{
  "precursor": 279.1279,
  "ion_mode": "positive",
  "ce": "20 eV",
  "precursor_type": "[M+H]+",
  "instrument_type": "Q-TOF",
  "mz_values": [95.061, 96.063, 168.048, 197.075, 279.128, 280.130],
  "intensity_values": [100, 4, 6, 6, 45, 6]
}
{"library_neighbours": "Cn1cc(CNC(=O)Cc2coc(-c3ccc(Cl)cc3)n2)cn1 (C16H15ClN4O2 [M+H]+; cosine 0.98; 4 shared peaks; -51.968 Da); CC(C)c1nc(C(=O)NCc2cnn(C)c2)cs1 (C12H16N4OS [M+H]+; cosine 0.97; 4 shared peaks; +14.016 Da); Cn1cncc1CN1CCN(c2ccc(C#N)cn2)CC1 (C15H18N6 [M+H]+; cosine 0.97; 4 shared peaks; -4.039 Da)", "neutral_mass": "278.1201", "candidate_formulas": "C13H18N4OS (+1.8 ppm), C10H16F6N2 (-4.1 ppm), C9H18N4O6 (-7.2 ppm), C15H19ClN2O (+7.3 ppm); 21 CHNOPSFCl formulas within 10 ppm", "formula": "C13H18N4OS", "fragments": "197.075 C9H13N2OS+, 168.048 C8H10NOS+, 95.061 C5H7N2+", "smiles": "Cn1nccc1CNC(=O)c1csc(C(C)(C)C)n1", "name": "2-tert-butyl-N-[(1-methyl-1H-pyrazol-5-yl)methyl]-1,3-thiazole-4-carboxamide"}
